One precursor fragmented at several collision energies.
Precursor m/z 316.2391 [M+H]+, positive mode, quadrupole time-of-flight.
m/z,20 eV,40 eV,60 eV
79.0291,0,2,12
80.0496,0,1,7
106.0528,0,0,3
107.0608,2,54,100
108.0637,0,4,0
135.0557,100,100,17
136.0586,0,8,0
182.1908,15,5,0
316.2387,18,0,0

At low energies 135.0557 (C7H7N2O+) dominates the spectrum; 107.0608 (C6H7N2+) does so at high energies.
fragments	182.1908 C12H24N+, 135.0557 C7H7N2O+, 107.0608 C6H7N2+, 79.0291 C4H3N2+
formula	C19H29N3O
name	1-[2-(2-cyclohexylethyl)pyrrolidin-1-yl]-3-(pyrazin-2-yl)propan-1-one
smiles	n1ccnc(CCC(=O)N2CCCC2CCC2CCCCC2)c1
